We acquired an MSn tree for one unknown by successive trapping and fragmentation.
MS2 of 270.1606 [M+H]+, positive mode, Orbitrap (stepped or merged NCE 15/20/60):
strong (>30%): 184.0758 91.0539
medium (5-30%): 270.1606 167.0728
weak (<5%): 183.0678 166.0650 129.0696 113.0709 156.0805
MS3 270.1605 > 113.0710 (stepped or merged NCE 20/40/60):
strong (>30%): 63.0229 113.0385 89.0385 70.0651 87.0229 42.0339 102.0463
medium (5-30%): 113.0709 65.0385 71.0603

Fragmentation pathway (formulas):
C16H20N3O+ -(C11H11N)-> C5H9N2O+
Q: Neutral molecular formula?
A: C16H19N3O
Q: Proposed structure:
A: O=C(c1cccn1Cc1ccccc1)N1CCNCC1
